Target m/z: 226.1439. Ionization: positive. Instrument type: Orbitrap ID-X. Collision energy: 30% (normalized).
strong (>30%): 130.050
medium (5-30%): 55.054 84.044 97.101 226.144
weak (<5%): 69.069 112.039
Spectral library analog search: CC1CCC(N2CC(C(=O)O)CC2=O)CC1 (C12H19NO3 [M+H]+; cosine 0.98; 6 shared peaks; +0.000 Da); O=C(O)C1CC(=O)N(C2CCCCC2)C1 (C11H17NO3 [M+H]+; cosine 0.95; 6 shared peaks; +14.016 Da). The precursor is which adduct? [M+H]+. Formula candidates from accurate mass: C12H19NO3 (+0.6 ppm), C10H21F2NS (+1.5 ppm), C7H20ClN5O (+4.4 ppm), C9H20FNO4 (-4.5 ppm). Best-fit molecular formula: C12H19NO3. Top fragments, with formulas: 130.050 C5H8NO3+; 112.039 C5H6NO2+; 97.101 C7H13+; 84.044 C4H6NO+; 55.054 C4H7+. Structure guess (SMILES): O=C(O)C1CC(=O)N(C2CCCCCC2)C1.
